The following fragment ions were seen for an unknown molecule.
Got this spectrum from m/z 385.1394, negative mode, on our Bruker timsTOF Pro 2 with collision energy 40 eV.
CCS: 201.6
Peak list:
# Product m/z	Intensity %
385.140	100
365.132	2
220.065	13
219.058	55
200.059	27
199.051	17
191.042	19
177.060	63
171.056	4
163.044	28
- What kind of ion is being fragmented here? [M-H]-
- Molecular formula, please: C21H23FN2O2S
- Proposed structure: O=C1CCc2cc(C(=O)NCC3(c4cccs4)CCCCC3)c(F)cc2N1
- What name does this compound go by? 7-fluoro-2-oxo-N-{[1-(thiophen-2-yl)cyclohexyl]methyl}-1,2,3,4-tetrahydroquinoline-6-carboxamide
